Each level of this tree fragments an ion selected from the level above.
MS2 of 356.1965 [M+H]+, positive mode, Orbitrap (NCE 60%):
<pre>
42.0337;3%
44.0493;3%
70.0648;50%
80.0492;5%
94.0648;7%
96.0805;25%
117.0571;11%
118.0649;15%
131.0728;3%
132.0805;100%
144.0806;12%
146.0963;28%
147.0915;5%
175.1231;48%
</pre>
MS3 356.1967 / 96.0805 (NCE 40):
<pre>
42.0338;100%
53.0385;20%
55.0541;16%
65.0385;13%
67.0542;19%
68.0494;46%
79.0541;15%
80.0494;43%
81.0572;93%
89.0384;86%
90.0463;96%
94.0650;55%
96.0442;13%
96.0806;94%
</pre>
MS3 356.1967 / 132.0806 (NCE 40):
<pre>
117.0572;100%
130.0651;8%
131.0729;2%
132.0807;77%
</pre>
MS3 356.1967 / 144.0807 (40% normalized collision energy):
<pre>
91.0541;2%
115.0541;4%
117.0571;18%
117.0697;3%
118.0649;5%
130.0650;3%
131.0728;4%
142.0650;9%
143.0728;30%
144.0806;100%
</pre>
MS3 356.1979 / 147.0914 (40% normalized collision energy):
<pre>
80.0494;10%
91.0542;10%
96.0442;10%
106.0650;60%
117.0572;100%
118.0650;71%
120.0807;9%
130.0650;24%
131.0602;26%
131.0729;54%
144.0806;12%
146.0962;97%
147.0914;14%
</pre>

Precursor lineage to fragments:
C20H26N3O3+, minus C14H16N2O3 gives C6H10N+
C20H26N3O3+, minus C11H16N2O3 gives C9H10N+
C20H26N3O3+, minus C10H16N2O3 gives C10H10N+
C20H26N3O3+, minus C11H15NO3 gives C9H11N2+
So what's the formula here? C20H25N3O3. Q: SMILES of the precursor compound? COc1ccc(NC(=O)CN2CCC(c3ccccn3)CC2)cc1OC.
